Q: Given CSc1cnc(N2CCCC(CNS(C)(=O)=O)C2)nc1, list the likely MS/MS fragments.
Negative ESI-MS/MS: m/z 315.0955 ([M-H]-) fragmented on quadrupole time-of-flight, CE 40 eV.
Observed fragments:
>30%: 192.060 [C9H10N3S-]
5-30%: 138.013 [C5H4N3S-],139.020,221.087 [C10H13N4S-],164.029 [C7H6N3S-],93.996 [CH4NO2S-],315.096 [C12H19N4O2S2-]
<5%: 91.981 [CH2NO2S-]
